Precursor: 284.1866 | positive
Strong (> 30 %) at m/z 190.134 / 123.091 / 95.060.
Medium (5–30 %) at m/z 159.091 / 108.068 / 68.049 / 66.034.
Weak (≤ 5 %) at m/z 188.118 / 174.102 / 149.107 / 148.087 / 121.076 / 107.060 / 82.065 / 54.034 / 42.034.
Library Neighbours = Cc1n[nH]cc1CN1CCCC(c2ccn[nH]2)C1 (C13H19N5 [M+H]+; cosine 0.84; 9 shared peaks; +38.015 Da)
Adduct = [M+H]+
Formula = C16H21N5
Groups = pyrazole; pyrimidine
Smiles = Cc1[nH]ncc1CN(C)c1nc(C2CC2)nc2c1CCC2
Instrument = Orbitrap ID-X
Collision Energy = NCE 60
